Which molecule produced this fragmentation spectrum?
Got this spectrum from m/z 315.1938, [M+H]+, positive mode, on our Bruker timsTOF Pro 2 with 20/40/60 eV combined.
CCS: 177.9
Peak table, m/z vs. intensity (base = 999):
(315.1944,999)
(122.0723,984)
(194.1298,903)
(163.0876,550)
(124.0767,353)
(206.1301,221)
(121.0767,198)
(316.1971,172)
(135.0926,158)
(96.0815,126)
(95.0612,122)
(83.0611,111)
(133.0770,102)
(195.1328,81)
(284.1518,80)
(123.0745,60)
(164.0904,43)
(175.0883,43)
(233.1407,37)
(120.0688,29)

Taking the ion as [M+H]+, the neutral mass is 315.1938 - 1.0073 = 314.1865 Da.
Within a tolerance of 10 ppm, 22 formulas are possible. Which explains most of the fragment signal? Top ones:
C13H23FN6O2 -0.4 ppm, 89%
C14H27N4O2P -2.0 ppm, 88%
C16H22N6O +3.2 ppm, 92%
C13H26N6OS -7.5 ppm, 88%
C16H22N6O (+3.2 ppm, RDBE 9) gives the best fit to the product ions.
Reading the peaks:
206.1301 C11H16N3O+, loss of C5H7N3
194.1298 C10H16N3O+, loss of C6H7N3
163.0876 C9H11N2O+, loss of C7H12N4
124.0767 C7H10NO+, loss of C9H13N5
122.0723 C6H8N3+, loss of C10H15N3O
Fragment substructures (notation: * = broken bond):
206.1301 *CC1CCC(=O)N(C)C1c1nccn1C
194.1298 *C1CCC(=O)N(C)C1c1nccn1C
124.0767 *CC1CCC(=O)N(C)C1*
122.0723 *CNc1cc(C)ncn1
Correct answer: Cc1cc(NCC2CCC(=O)N(C)C2c2nccn2C)ncn1 with formula C16H22N6O
